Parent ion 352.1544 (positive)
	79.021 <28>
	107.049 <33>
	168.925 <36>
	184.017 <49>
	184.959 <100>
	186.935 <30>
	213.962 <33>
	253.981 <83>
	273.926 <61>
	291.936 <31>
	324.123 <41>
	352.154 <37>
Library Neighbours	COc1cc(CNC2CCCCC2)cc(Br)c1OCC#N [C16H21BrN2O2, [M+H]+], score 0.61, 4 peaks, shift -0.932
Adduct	[M+H]+
Candidate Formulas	C21H21NO4 (+0.2 ppm), C19H23F2NOS (+0.8 ppm), C14H21N7O2S (-1.8 ppm), C18H22FNO5 (-3.1 ppm), C13H26Cl2F3N3 (+4.4 ppm); 29 CHNOPSFCl formulas within 5 ppm
Formula	C14H21N7O2S
Neutral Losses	C2H4 (ethylene) to 324.123
Smiles	CCNc1nc(NCC)nc(Nc2nc(C)c(C(=O)OCC)s2)n1
Instrument	Orbitrap ID-X, MSn scans merged into one pseudo-MS2
Collision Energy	merged NCE 20/30/40/60
